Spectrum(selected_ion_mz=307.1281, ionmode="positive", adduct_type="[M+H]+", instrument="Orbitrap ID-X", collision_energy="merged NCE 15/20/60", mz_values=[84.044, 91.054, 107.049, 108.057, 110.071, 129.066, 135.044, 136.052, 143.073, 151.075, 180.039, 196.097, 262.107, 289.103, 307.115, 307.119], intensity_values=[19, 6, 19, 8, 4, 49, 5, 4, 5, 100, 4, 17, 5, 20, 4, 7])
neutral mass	306.1216
precursor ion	C15H19N2O5+
fragments	151.075 C9H11O2+, 129.066 C5H9N2O2+, 107.049 C7H7O+
diagnostic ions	107.049 = hydroxybenzyl; 91.054 = benzyl/tropylium
formula	C15H18N2O5
rdbe	8
groups	amide; imide; methoxy; benzene ring
smiles	COc1ccc(CC(=O)NC2CCC(=O)NC2=O)cc1OC
